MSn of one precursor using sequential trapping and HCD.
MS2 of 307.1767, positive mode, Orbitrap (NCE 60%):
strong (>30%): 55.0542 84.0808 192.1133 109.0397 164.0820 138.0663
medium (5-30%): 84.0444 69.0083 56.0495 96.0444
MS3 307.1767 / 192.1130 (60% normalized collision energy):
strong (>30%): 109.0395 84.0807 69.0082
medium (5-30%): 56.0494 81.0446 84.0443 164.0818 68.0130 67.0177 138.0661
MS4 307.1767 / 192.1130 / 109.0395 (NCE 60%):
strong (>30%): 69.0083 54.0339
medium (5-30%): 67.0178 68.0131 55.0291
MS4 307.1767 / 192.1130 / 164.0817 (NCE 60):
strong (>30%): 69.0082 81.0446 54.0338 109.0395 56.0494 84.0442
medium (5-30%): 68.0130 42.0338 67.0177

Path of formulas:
C15H23N4O3+, minus C5H9NO2 gives C10H14N3O+, minus C5H9N gives C5H5N2O+
C15H23N4O3+, minus C5H9NO2 gives C10H14N3O+, minus C2H4 gives C8H10N3O+
Adduct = [M+H]+
Formula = C15H22N4O3
Smiles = C1(NC(=O)OCC2CC2)CCCN(c2nc(C)cc(=O)[nH]2)C1
